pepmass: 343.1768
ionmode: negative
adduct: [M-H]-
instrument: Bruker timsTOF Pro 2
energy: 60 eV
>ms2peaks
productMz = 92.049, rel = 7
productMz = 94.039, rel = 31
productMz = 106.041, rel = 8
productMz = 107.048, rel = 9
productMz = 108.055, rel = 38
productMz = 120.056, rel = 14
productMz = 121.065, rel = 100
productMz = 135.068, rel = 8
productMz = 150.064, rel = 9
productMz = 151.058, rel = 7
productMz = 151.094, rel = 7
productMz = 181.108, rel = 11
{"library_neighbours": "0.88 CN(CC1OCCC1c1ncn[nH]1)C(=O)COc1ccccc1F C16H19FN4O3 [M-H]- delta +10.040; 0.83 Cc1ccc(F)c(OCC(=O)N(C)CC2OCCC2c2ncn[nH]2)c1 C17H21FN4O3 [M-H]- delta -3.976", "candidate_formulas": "C10H28N6O5S (-0.3 ppm), C18H24N4O3 (-2.2 ppm), C17H32Cl2F2 (-2.4 ppm), C14H20N10O (+5.6 ppm); 45 CHNOPSFCl formulas within 10 ppm", "formula": "C18H24N4O3", "fragments": "181.108 C8H13N4O-, 135.068 C6H7N4-, 121.065 C8H9O-, 120.056 C6H6N3-, 108.055 C5H6N3-", "groups": "amide; benzene ring", "smiles": "Cc1cccc(C)c1OCC(=O)N(C)CC1OCCC1c1ncn[nH]1"}
